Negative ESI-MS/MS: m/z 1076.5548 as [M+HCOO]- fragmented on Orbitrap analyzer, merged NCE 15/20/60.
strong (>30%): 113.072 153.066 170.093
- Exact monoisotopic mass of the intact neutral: 1031.5553
- What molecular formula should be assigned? C50H73N13O11
- Functional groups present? carboxylic acid; amide; alcohol; primary amine; guanidine; benzene ring; pyrrolidine
- In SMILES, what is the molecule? NCCCCC(N)C(=O)NC(CCCN=C(N)N)C(=O)N1CCCC1C(=O)N1CCCC1C(=O)NCC(=O)NC(Cc1ccccc1)C(=O)NC(CO)C(=O)N1CCCC1C(=O)NC(Cc1ccccc1)C(=O)O
- Which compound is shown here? Lys-[Des-Arg9]Bradykinin
